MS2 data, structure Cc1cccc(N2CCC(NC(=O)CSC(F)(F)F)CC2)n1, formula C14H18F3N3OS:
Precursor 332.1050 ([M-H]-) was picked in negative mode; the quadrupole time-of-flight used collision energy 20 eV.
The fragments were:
(100.9684,100)
(114.9829,89)
(94.9777,78)
(332.1059,67)
(74.9718,21)
(68.9972,18)
(262.1024,7)
(286.1161,3)
Ion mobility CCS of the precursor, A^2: 179.9
